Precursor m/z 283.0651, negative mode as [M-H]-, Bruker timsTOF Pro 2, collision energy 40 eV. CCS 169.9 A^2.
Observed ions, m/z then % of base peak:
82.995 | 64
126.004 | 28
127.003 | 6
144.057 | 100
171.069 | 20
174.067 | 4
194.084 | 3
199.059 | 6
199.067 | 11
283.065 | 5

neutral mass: 284.0732
precursor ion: C14H11N4OS-
fragments: 171.069 C9H7N4-, 144.057 C8H6N3-, 126.004 C5H4NOS-, 82.995 C4H3S-
formula: C14H12N4OS
groups: amide, benzene ring, thiophene
smiles: O=C(NCc1nc(-c2ccccc2)n[nH]1)c1cccs1
